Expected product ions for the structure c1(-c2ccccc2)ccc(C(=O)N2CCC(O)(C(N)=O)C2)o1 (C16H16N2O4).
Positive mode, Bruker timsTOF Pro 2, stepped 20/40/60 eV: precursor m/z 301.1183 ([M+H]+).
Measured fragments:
# Product m/z	Rel. Int.
86.060	0.028
89.039	0.034
113.071	0.026
115.055	1.000
129.066	0.087
157.061	0.162
171.045	0.867
256.097	0.026
301.118	0.185
